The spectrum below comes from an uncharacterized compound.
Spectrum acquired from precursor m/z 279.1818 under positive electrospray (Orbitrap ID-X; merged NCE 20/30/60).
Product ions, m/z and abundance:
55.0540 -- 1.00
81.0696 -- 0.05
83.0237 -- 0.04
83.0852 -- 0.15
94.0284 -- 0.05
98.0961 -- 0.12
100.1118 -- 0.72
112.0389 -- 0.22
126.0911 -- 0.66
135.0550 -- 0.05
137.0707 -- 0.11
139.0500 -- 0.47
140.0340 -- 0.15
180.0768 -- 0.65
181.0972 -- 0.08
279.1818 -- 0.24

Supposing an [M+H]+ ion, M works out to 279.1818 - 1.0073 = 278.1745 Da.
With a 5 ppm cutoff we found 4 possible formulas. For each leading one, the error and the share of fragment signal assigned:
C14H22N4O2 +0.9 ppm, 97%
C14H30OS2 +2.6 ppm, 25%
C11H23FN4O3 -3.2 ppm, 60%
C9H23ClN8 +4.0 ppm, 76%
No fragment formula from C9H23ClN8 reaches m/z 126.0911, yet C14H22N4O2 explains it as C7H12NO+.
Most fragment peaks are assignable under C14H22N4O2, so it is kept (+0.9 ppm, RDBE 6).
Breaking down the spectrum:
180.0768 C8H10N3O2+, loss of C6H13N
126.0911 C7H12NO+, loss of C7H11N3O
100.1118 C6H14N+, loss of C8H9N3O2
83.0852 C6H11+, loss of C8H12N4O2
55.0540 C4H7+, loss of C10H16N4O2
Observed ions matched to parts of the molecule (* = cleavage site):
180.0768 *C(=O)NC1CC(c2nnc(C)o2)C1
126.0911 *C(=O)N1CCCCCC1
100.1118 *N1CCCCCC1
83.0852 *CCCCCC*
Best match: Cc1nnc(C2CC(NC(=O)N3CCCCCC3)C2)o1 [C14H22N4O2]
